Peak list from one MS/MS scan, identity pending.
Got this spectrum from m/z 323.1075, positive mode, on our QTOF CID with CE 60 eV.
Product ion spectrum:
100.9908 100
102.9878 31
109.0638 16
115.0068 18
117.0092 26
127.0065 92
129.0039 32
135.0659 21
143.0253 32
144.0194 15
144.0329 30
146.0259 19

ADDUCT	[M+H]+
FORMULA	C15H16ClFN4O
SMILES	Cc1cc(C2CN(c3ncnc(N)c3Cl)CCO2)ccc1F
NAME	5-chloro-6-[2-(4-fluoro-3-methylphenyl)morpholin-4-yl]pyrimidin-4-amine
